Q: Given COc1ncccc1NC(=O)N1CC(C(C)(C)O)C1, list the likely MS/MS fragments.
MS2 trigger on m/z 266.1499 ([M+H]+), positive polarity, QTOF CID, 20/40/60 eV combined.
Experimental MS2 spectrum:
{"mz_array": [151.051,136.028,266.151,92.038,116.108,91.029,123.056,180.078,119.025,108.032,95.061,80.037],
 "intensity_array": [100,49,27,9,8,7,6,5,5,3,2,2]}
